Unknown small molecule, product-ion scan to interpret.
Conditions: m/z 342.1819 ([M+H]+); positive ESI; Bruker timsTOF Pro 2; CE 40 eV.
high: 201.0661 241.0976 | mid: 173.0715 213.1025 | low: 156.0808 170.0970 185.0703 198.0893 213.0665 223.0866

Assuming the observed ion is [M+H]+, M is 342.1819 - 1.0073 = 341.1746 Da.
Formula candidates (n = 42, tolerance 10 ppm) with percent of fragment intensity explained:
C19H23N3O3 +2.0 ppm, 100%
C17H28NO4P -2.8 ppm, 98%
C9H21F2N9O3 +3.2 ppm, 98%
Tie-break: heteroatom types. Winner C19H23N3O3 (+2.0 ppm, RDBE 10); runner-up C17H28NO4P needs more element kinds.
How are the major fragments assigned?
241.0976 C14H13N2O2+, loss of C5H11NO
213.1025 C13H13N2O+, loss of C6H11NO2
201.0661 C11H9N2O2+, loss of C8H15NO
173.0715 C10H9N2O+, loss of C9H15NO2
Substructures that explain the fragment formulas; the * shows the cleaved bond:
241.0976 *C(=O)CCc1nc2ccccc2c(=O)n1C1CC1
213.1025 *CCc1nc2ccccc2c(=O)n1C1CC1
201.0661 *C(=O)CCc1nc2ccccc2c(=O)n1*
173.0715 *CCc1nc2ccccc2c(=O)n1*
Output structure CC1CN(C(=O)CCc2nc3ccccc3c(=O)n2C2CC2)CCO1, formula C19H23N3O3.
